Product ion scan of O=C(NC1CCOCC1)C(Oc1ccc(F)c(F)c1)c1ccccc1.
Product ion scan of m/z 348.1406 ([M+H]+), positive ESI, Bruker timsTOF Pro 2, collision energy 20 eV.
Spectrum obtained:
ProductMz | Relative intensity | annotation
---: | ---: | ---:
83.0496 | 20 | C5H7O+
100.0760 | 4 | C5H10NO+
136.0769 | 8 | 
146.0962 | 3 | C10H12N+
190.1232 | 100 | C12H16NO+
218.1181 | 15 | 
Ion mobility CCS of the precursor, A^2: 267.9
